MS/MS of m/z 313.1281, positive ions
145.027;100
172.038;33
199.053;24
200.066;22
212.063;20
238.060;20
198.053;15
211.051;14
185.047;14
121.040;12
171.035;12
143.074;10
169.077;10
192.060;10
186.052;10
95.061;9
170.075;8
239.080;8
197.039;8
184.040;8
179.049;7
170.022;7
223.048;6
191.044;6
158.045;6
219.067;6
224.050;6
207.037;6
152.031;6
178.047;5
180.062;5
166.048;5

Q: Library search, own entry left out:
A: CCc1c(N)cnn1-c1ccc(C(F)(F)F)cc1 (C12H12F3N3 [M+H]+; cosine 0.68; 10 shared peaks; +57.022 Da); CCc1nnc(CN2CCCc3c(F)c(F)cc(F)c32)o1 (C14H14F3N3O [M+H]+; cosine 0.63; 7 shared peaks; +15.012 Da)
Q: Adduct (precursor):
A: [M+H]+
Q: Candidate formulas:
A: C9H21N4O6P (+3.1 ppm), C14H15F3N4O (+3.3 ppm), C14H23F3S2 (+4.8 ppm), C11H19F3N4OS (-7.5 ppm); 43 CHNOPSFCl formulas within 10 ppm
Q: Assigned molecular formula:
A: C14H15F3N4O
Q: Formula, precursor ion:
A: C14H16F3N4O+
Q: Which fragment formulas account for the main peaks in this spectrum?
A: 239.080 C12H10F3N2+, 238.060 C11H7F3N3+, 169.077 C11H9N2+, 145.027 C7H4F3+, 121.040 C6H5N2O+
Q: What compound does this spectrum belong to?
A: 1-{5-ethyl-1-[3-(trifluoromethyl)phenyl]-1H-pyrazol-4-yl}-3-methylurea
Q: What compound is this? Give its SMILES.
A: CCc1c(NC(=O)NC)cnn1-c1cccc(C(F)(F)F)c1
Q: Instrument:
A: Bruker timsTOF Pro 2
Q: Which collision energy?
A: 60 eV
Q: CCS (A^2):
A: 172.3
